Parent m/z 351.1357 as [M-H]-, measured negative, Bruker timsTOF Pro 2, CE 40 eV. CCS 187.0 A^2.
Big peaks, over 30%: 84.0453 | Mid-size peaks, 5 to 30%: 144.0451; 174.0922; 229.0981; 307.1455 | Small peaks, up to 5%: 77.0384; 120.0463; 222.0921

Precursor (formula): C20H19N2O4-. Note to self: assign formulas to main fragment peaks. 307.1455 C19H19N2O2-, 144.0451 C9H6NO-, 84.0453 C4H6NO-. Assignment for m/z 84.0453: C4H6NO-. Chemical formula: C20H20N2O4. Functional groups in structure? carboxylic acid; amide; lactam; benzene ring. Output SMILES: C1CCC(=O)N1Cc1cccc(CNC(=O)c2cccc(C(=O)O)c2)c1.
